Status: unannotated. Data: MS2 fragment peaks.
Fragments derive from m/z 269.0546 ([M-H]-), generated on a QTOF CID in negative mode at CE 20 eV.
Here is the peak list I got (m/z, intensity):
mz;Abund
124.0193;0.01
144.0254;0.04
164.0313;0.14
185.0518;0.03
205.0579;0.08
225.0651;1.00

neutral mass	270.0616
precursor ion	C12H8F3N2O2-
fragments	225.0651 C11H8F3N2-, 205.0579 C11H7F2N2-, 185.0518 C11H6FN2-
neutral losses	CO2 (carbon dioxide) to 225.0651
formula	C12H9F3N2O2
rdbe	8
groups	carboxylic acid; benzene ring; pyrazole; aryl fluoride
smiles	c1cc(F)cc(-n2nc(C)c(C(=O)O)c2C(F)F)c1
